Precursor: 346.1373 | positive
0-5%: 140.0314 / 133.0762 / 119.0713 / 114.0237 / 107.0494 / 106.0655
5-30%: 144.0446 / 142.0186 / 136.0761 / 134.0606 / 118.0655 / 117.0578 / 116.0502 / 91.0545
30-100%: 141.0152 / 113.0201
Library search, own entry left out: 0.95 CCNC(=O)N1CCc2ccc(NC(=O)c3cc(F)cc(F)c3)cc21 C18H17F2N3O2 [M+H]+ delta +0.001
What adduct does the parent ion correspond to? [M+H]+
What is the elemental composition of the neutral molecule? C18H17F2N3O2
What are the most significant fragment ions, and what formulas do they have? 144.0446 C9H6NO+; 141.0152 C7H3F2O+; 140.0314 C7H4F2N+; 134.0606 C8H8NO+; 118.0655 C8H8N+; 117.0578 C8H7N+; 113.0201 C6H3F2+; 91.0545 C7H7+
The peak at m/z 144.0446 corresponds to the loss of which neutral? C9H12F2N2O
Sum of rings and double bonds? 11
Groups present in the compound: amide; urea; benzene ring; aryl fluoride
In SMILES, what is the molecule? CCNC(=O)N1CCc2ccc(NC(=O)c3cccc(F)c3F)cc21
Instrument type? Bruker timsTOF Pro 2
Which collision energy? 60 eV
Collision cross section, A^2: 182.2
